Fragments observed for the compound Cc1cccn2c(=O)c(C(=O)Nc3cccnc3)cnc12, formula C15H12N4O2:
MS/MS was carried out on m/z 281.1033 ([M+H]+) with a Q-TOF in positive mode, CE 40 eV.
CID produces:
92.0500  57 / 110.0607  3 / 119.0612  27 [C7H7N2+] / 121.0405  100 [C6H5N2O+] / 133.0770  6 [C8H9N2+] / 161.0724  22 [C9H9N2O+] / 187.0511  32 [C10H7N2O2+]
CCS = 164.5
